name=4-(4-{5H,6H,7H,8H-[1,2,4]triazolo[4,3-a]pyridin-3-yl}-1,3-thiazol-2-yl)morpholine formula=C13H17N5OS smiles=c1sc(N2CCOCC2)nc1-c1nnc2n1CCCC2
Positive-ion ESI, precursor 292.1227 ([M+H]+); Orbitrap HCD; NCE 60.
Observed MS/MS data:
86.006(20) C3H4NS+; 110.006(8) C5H4NS+; 113.071(10); 130.032(17); 138.012(13); 152.028(24); 156.022(18); 178.043(17); 180.059(73); 195.070(12); 196.054(47); 207.057(20) C8H9N5S+; 222.070(28); 248.096(16) C11H14N5S+; 251.083(56) C10H13N5OS+; 292.123(100) C13H18N5OS+
